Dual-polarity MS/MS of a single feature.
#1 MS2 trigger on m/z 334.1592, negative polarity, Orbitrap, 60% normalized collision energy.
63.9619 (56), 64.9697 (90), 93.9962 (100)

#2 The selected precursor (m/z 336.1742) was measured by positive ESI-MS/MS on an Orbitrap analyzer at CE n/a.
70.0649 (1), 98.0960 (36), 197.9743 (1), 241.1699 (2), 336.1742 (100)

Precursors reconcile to 335.1665 from 334.1592 as [M-H]-, 335.1669 from 336.1742 as [M+H]+.
1. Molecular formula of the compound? C17H25N3O2S
2. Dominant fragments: from the [M+H]+ precursor, 98.0960 C6H12N+
3. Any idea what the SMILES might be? CNS(=O)(=O)CCc1ccc2[nH]cc(C3CCN(C)CC3)c2c1
4. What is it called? naratriptan
